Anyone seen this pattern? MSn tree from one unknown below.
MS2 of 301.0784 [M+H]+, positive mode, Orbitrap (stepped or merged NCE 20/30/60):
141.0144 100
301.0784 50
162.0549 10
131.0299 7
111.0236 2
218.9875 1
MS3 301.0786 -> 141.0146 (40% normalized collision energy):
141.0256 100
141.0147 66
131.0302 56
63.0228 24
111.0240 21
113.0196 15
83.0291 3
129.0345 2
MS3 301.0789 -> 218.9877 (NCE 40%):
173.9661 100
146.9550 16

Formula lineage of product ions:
C16H11F2N2O2+ -(C9H8N2O)-> C7H3F2O+
{"formula": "C16H10F2N2O2", "smiles": "O=C(Nc1nc(-c2ccccc2)co1)c1ccc(F)cc1F"}
